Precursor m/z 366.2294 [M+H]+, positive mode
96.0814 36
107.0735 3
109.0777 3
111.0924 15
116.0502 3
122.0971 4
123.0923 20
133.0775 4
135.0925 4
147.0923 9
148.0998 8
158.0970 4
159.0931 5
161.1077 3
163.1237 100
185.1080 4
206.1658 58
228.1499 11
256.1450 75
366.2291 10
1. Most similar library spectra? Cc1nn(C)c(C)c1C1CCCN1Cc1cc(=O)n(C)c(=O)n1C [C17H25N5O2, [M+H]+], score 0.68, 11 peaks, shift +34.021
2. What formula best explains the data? C21H27N5O
3. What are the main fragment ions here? 256.1450 C15H18N3O+, 206.1658 C12H20N3+, 163.1237 C10H15N2+
4. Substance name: 3-(2-methylphenyl)-5-{1-[2-(1,3,5-trimethyl-1H-pyrazol-4-yl)pyrrolidin-1-yl]ethyl}-1,2,4-oxadiazole
5. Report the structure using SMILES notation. Cc1ccccc1-c1noc(C(C)N2CCCC2c2c(C)nn(C)c2C)n1
6. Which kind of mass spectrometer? Bruker timsTOF Pro 2
7. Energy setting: stepped 20/40/60 eV
8. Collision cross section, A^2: 180.7
